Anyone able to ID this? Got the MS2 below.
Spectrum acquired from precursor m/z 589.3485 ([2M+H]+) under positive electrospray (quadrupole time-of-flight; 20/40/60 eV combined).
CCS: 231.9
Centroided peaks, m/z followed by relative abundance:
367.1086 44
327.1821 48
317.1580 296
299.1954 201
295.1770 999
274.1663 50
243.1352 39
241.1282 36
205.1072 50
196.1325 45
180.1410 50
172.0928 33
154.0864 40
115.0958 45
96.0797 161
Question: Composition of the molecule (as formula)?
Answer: C14H22N4O3
Question: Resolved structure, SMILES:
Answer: n1(CC2(O)CCCN(C(=O)COCC3CC3)C2)ccnn1
